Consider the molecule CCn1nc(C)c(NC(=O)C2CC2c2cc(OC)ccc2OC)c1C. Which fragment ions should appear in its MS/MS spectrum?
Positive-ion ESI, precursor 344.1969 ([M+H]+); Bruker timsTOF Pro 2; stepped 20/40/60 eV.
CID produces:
91.055 3 C7H7+
111.080 5 C7H11O+
121.066 6 C8H9O+
123.093 3 C7H11N2+
124.089 3 C6H10N3+
138.068 3 C6H8N3O+
138.104 5 C7H12N3+
139.111 5 C9H15O+
140.119 4 C7H14N3+
161.062 3 C10H9O2+
162.068 3 C8H8N3O+
166.099 8 C8H12N3O+
177.092 12 C11H13O2+
314.151 3 C17H20N3O3+
344.199 100 C19H26N3O3+
